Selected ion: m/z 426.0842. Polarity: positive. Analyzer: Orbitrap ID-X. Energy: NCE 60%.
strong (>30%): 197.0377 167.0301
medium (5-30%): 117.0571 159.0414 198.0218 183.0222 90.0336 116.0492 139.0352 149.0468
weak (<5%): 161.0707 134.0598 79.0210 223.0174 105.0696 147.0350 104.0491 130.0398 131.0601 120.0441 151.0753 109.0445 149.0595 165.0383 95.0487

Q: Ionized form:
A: [M+H]+
Q: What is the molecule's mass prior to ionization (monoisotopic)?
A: 425.0769
Q: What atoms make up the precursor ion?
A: C17H15F3N5O3S+
Q: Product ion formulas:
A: 198.0218 C8H8NO3S+, 167.0301 C9H5F2O+, 159.0414 C8H6F3+, 139.0352 C8H5F2+, 134.0598 C8H8NO+, 116.0492 C8H6N+
Q: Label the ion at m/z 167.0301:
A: C9H5F2O+
Q: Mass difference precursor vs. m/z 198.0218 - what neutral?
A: C9H7F3N4
Q: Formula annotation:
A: C17H14F3N5O3S
Q: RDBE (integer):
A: 12
Q: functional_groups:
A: amide; sulfonamide; benzene ring; trifluoromethyl
Q: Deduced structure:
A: Cn1nnnc1-c1cccc(S(=O)(=O)NC(=O)Cc2ccc(C(F)(F)F)cc2)c1
Q: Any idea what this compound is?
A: N-[3-(1-methyl-1H-1,2,3,4-tetrazol-5-yl)benzenesulfonyl]-2-[4-(trifluoromethyl)phenyl]acetamide
